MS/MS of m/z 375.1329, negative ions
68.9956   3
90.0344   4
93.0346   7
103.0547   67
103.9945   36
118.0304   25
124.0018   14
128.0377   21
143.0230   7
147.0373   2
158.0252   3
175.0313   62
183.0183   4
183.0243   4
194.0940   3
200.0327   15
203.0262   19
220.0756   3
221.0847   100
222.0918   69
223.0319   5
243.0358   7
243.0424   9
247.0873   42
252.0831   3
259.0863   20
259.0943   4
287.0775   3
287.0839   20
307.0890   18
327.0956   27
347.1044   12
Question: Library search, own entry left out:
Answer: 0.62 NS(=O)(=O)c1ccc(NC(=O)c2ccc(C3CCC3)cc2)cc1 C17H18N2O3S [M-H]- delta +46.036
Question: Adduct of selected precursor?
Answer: [M-H]-
Question: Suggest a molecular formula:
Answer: C20H19F3N2O2
Question: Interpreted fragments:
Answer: 247.0873 C16H11N2O-, 222.0918 C15H12NO-, 221.0847 C15H11NO-, 175.0313 C9H4FN2O-, 103.0547 C8H7-
Question: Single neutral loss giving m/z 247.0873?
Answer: C4H7F3O
Question: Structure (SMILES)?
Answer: O=C(NCC(F)(F)F)c1ccc(NC(=O)c2ccc(C3CCC3)cc2)cc1
Question: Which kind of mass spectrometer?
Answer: Bruker timsTOF Pro 2
Question: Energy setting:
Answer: 60 eV
Question: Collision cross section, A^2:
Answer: 199.9
